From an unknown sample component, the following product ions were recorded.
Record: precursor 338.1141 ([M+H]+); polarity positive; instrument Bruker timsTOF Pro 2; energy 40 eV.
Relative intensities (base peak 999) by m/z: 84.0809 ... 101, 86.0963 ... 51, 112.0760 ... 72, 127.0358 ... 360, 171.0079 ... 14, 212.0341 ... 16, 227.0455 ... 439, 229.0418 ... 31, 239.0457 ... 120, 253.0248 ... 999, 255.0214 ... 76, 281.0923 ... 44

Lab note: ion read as [M+H]+, so M = 338.1141 - 1.0073 = 337.1068 Da.
68 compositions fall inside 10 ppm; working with C16H17F2N3OS (+2.3 ppm; RDBE 9).
The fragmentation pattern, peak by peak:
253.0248 C11H7F2N2OS+, loss of C5H11N
227.0455 C10H9F2N2S+, loss of C6H9NO
127.0358 C7H5F2+, loss of C9H13N3OS
112.0760 C6H10NO+, loss of C10H8F2N2S
86.0963 C5H12N+, loss of C11H6F2N2OS
84.0809 C5H10N+, loss of C11H8F2N2OS
Fragment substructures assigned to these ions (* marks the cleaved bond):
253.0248 *C(=O)Nc1ncc(Cc2c(F)cccc2F)s1
227.0455 *Nc1ncc(Cc2c(F)cccc2F)s1
127.0358 *Cc1c(F)cccc1F
112.0760 *C(=O)N(C)CC1CC1
Record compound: 3-(cyclopropylmethyl)-1-{5-[(2,6-difluorophenyl)methyl]-1,3-thiazol-2-yl}-3-methylurea [C16H17F2N3OS] CN(CC1CC1)C(=O)Nc1ncc(Cc2c(F)cccc2F)s1
